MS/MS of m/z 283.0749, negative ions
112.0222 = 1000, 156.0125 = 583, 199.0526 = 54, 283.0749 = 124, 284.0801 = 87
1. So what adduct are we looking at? [M-H]-
2. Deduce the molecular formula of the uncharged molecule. C12H16N2O4S
3. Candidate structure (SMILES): Cc1nc(C(=O)N2CCOC(CC(=O)O)C2)c(C)s1
4. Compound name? 2-[4-(2,5-dimethyl-1,3-thiazole-4-carbonyl)morpholin-2-yl]acetic acid
5. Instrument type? Bruker timsTOF Pro 2
6. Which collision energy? stepped 20/40/60 eV
7. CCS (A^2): 183.5
